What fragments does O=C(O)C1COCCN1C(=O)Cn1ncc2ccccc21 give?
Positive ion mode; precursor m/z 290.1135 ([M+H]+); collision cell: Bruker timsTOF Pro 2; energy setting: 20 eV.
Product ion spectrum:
**short (below 5%)** 272.1039	177.0659
**medium (5-30%)** 144.0660	86.0597
**tall (above 30% of base peak)** 290.1137	244.1090	131.0610
